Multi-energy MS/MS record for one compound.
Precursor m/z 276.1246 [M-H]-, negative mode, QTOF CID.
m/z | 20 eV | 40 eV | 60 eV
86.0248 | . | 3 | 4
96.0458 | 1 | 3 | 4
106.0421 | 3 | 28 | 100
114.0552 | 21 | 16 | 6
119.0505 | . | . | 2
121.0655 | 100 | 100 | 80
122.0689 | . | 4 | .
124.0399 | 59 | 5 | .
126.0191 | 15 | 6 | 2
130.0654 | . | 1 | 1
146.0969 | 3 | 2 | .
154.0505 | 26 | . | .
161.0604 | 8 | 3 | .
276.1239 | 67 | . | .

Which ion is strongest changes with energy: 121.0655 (C8H9O-) at the low end, 106.0421 (C7H6O-) at the high end.
{"fragments": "154.0505 C7H8NO3-, 126.0191 C5H4NO3-, 124.0399 C6H6NO2-, 121.0655 C8H9O-, 114.0552 C5H8NO2-, 106.0421 C7H6O-", "formula": "C15H19NO4", "smiles": "CCc1ccccc1OCC(=O)NC1(C(=O)O)CCC1"}
